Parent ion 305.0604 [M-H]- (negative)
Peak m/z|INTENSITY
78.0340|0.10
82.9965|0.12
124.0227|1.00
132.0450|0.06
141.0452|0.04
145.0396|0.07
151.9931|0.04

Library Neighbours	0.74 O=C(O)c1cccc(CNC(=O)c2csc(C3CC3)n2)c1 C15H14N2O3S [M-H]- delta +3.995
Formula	C14H14N2O4S
Groups	carboxylic acid, amide, furan, thiazole
Smiles	Cc1cc(CNC(=O)c2csc(C3CC3)n2)oc1C(=O)O
Instrument	Bruker timsTOF Pro 2
Collision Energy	60 eV
Ccs	179.8
